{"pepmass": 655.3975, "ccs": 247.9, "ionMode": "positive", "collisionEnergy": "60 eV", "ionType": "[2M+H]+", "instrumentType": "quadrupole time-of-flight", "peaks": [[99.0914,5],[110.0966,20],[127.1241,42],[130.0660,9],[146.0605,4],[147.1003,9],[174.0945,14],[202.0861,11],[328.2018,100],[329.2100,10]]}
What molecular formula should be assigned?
C19H25N3O2
Identify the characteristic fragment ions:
130.0660 = indolylmethyl (quinolinium)
Structure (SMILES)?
CCOc1cccc2[nH]cc(CC(=O)N3CC4CCN(C)C4C3)c12
